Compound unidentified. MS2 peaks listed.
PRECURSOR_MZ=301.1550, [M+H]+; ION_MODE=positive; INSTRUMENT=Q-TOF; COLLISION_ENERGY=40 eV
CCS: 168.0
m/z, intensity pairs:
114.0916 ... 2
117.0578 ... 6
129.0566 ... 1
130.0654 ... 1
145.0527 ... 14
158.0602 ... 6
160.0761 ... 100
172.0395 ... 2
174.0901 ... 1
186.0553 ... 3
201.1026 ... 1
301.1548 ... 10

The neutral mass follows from [M+H]+ as 301.1550 - 1.0073 = 300.1477 Da.
Within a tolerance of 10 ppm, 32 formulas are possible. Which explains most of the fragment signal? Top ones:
C8H22FN6O3P +0.7 ppm, 92%
C17H20N2O3 +1.1 ppm, 98%
C11H21N6O2P +4.5 ppm, 91%
C10H17FN8O2 +6.2 ppm, 93%
best_formula=C17H20N2O3 ppm_error=+1.1 rdbe=9
Explaining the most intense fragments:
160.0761 C10H10NO+, loss of C7H11NO2
158.0602 C10H8NO+, loss of C7H13NO2
145.0527 C9H7NO+, loss of C8H14NO2
117.0578 C8H7N+, loss of C9H14NO3
It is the C17H20N2O3 compound drawn as COc1cnc2ccccc2c1C(=O)N1CCOCCC1C.
